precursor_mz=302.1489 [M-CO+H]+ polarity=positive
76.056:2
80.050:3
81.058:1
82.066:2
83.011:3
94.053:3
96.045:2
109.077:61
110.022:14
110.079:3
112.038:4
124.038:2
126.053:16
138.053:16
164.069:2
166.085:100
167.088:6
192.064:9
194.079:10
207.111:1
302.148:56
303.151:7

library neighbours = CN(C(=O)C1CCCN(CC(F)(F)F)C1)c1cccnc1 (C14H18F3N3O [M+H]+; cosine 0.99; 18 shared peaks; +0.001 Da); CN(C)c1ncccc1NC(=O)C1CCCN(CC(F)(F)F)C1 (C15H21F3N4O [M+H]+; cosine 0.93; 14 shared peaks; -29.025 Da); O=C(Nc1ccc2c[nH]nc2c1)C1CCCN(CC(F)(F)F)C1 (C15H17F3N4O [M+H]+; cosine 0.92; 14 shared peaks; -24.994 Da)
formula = C17H19N3O4
fragments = 166.085 C9H12NO2+, 138.053 C7H8NO2+, 109.077 C6H9N2+
smiles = COC1CC(c2ncc[nH]2)N(C(=O)Cc2ccc3c(c2)OCO3)C1
instrument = Bruker timsTOF Pro 2
collision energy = 20/40/60 eV combined
ccs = 163.6
